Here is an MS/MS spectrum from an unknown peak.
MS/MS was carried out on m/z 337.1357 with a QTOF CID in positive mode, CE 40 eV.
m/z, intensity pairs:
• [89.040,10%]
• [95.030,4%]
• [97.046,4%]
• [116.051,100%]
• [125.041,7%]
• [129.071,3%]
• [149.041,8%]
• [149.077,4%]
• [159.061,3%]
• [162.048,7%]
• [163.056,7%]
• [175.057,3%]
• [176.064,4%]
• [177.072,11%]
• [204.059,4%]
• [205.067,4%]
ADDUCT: [M+H]+
PRECURSOR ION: C20H18FN2O2+
FORMULA: C20H17FN2O2
GROUPS: amide; nitrile; benzene ring; aryl fluoride
NAME: (2'S,4R)-N-[(4-cyanophenyl)methyl]-6-fluoro-2,3-dihydrospiro[1-benzopyran-4,1'-cyclopropane]-2'-carboxamide
SMILES: N#Cc1ccc(CNC(=O)C2CC23CCOc2ccc(F)cc23)cc1
